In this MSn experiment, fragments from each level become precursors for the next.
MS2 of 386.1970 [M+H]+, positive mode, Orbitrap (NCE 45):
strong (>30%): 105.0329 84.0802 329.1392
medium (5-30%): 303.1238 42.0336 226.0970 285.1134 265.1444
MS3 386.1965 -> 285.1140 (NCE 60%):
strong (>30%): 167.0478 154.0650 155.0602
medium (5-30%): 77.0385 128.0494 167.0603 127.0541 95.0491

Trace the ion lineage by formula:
C23H24N5O+ -(C5H11NO)-> C18H13N4+
So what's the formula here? C23H23N5O
Can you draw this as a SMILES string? Cc1ccc2nc(N3CCN(C)CC3)c(-c3noc(-c4ccccc4)n3)cc2c1
